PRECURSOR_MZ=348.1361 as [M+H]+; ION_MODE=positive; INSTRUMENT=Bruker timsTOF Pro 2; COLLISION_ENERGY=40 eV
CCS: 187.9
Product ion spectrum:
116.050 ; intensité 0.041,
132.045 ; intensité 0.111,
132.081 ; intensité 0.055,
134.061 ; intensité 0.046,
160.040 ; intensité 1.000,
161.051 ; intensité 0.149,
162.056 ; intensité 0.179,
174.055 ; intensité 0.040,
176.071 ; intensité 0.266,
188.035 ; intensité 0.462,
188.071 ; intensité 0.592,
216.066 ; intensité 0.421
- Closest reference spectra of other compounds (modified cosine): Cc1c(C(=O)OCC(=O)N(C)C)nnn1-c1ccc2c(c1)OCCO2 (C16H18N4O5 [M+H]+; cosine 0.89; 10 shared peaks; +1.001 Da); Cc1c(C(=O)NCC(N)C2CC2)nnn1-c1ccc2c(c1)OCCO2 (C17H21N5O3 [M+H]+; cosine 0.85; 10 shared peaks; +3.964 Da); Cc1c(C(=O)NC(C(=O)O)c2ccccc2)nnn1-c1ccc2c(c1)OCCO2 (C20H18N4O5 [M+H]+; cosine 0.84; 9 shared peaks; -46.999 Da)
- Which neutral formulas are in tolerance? C17H18FN3O4 (+2.0 ppm), C13H25F3NO2PS (-2.2 ppm), C18H19F2N3S (+5.9 ppm), C15H17F4N3O2 (+9.0 ppm); 74 CHNOPSFCl formulas within 10 ppm
- From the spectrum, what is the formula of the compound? C17H18FN3O4
- Note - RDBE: 10
- Resolved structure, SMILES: Cc1c(C(=O)OCC2CC(F)C2)nnn1-c1ccc2c(c1)OCCO2
